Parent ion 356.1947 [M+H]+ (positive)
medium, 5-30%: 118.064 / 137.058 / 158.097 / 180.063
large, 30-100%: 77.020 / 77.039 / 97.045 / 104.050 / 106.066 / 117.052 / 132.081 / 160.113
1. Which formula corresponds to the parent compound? C18H24F3N3O
2. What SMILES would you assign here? O=C(NC1CCN(c2ccccc2)CC1)N1CCCC(C(F)(F)F)C1
3. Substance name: N-(1-phenylpiperidin-4-yl)-3-(trifluoromethyl)piperidine-1-carboxamide
4. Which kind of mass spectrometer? Bruker timsTOF Pro 2
5. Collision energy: 60 eV
6. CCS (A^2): 179.8
